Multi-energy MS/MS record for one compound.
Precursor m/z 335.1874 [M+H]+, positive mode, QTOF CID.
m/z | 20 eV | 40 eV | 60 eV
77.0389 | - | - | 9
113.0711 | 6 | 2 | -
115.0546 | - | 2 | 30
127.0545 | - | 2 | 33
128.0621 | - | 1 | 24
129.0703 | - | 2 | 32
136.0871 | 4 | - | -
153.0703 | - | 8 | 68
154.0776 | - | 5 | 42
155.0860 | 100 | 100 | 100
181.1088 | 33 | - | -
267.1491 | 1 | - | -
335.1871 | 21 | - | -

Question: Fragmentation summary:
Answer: 181.1088 C8H13N4O+, 155.0860 C12H11+, 154.0776 C12H10+, 153.0703 C12H9+, 129.0703 C10H9+, 128.0621 C10H8+, 127.0545 C10H7+
Question: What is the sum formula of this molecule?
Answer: C20H22N4O
Question: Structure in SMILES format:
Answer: CC(NC(=O)CN1CC(n2cccn2)C1)c1ccc2ccccc2c1
